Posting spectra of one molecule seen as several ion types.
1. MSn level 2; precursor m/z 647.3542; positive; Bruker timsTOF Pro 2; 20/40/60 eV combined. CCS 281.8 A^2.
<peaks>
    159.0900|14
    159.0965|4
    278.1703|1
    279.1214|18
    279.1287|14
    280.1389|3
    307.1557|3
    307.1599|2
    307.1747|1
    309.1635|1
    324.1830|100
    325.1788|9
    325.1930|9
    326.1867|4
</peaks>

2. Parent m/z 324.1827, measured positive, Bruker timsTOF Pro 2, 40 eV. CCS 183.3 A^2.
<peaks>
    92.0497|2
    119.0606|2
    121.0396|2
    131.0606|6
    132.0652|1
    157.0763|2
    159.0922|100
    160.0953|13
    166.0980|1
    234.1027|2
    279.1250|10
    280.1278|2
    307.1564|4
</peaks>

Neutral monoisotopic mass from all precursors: 323.1735 from 647.3542 as [2M+H]+, 323.1754 from 324.1827 as [M+H]+.
Which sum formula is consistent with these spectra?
C18H21N5O
Determine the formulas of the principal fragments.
from the [2M+H]+ precursor, 324.1830 C18H22N5O+, 279.1214 C16H15N4O+, 159.0900 C10H11N2+
Any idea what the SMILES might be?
C(CNc1ccc(C(=O)NCC)cn1)Cc1nc2ccccc2[nH]1
Putative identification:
6-{[3-(1H-1,3-benzodiazol-2-yl)propyl]amino}-N-ethylpyridine-3-carboxamide
